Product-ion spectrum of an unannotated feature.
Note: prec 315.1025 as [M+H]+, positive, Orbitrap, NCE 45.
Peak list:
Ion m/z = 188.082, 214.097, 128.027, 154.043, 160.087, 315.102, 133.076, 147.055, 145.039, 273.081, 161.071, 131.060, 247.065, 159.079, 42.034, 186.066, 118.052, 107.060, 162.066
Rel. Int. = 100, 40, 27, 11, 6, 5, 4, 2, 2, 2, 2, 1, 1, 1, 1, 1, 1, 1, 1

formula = C14H14N6OS
groups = aniline nitrogen; piperazine; furan
smiles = c1coc(-c2ccc(N3CCN(c4nncs4)CC3)nn2)c1
